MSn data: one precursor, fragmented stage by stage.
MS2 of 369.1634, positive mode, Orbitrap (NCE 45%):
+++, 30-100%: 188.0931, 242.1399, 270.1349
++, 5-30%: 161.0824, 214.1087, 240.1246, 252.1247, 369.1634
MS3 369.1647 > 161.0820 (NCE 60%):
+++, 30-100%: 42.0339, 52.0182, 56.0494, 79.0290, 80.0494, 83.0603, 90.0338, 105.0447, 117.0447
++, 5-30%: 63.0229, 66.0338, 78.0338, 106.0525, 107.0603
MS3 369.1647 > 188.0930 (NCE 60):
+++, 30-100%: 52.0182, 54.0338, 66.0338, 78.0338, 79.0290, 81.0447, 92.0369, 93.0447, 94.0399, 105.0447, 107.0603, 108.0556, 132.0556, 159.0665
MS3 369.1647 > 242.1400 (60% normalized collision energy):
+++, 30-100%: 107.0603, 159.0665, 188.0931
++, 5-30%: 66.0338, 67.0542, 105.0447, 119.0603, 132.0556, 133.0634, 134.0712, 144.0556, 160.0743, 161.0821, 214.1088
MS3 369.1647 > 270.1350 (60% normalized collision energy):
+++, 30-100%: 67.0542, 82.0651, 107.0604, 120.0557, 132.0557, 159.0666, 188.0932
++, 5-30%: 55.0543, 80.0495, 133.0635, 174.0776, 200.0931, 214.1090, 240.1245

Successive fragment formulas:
C16H20F3N6O+ -(C8H11F3N2O)-> C8H9N4+
C16H20F3N6O+ -(C7H10F3NO)-> C9H10N5+
C16H20F3N6O+ -(C3H4F3NO)-> C13H16N5+
C16H20F3N6O+ -(C2H4F3N)-> C14H16N5O+
adduct	[M+H]+
formula	C16H19F3N6O
smiles	Cn1nccc1-c1ccc(N2CCC(C(=O)NCC(F)(F)F)CC2)nn1
